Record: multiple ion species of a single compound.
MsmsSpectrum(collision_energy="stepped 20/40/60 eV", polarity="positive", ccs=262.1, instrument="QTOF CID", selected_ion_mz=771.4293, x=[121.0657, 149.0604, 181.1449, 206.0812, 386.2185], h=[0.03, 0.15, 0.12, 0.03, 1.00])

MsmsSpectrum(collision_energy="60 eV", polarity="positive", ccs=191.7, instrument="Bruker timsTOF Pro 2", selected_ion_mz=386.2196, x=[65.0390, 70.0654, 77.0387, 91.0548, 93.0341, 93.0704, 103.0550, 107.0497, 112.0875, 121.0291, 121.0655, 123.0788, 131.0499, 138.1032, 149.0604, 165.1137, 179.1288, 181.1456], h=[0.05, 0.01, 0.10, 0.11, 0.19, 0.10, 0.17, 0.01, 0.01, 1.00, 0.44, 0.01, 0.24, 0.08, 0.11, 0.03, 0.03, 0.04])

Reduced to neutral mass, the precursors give 385.2110 from 771.4293 as [2M+H]+; 385.2123 from 386.2196 as [M+H]+.
Question: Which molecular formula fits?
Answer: C20H27N5O3
Question: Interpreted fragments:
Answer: from the [2M+H]+ precursor, 386.2185 C20H28N5O3+, 181.1449 C9H17N4+, 149.0604 C9H9O2+
Question: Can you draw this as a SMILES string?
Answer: CCOc1ccccc1C(=O)NCC(=O)N1CCn2c(C(C)C)nnc2C1C
